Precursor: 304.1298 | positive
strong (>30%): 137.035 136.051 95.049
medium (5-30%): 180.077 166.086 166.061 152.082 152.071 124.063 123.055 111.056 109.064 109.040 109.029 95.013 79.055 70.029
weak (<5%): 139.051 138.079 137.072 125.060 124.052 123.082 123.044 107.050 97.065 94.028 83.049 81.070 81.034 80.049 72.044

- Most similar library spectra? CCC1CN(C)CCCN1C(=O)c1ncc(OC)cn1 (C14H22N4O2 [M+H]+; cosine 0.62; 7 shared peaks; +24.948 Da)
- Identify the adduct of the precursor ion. [M+H]+
- Neutral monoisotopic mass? 303.1219
- Elemental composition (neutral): C15H17N3O4
- What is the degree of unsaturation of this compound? 9
- Structure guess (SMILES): c1(=O)ccc(C(=O)N2CCOCC2c2ccc(C)o2)nn1C
- Which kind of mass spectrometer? Bruker timsTOF Pro 2
- Which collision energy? 40 eV
- CCS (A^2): 171.8
